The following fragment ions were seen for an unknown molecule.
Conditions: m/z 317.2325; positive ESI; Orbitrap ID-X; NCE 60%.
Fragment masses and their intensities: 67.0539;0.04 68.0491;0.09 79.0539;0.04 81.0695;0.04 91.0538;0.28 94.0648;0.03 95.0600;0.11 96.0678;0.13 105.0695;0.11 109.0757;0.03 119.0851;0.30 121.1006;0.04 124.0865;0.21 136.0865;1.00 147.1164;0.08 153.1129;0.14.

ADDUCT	[M+H]+
NEUTRAL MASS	316.2263
PRECURSOR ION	C18H29N4O+
FRAGMENTS	153.1129 C7H13N4+; 136.0865 C7H10N3+; 124.0865 C6H10N3+; 119.0851 C9H11+; 105.0695 C8H9+
FORMULA	C18H28N4O
RDBE	7
GROUPS	alcohol; secondary amine
SMILES	Cn1nc(C2CC2)nc1CNC1(CO)C2CC3CC(C2)CC1C3
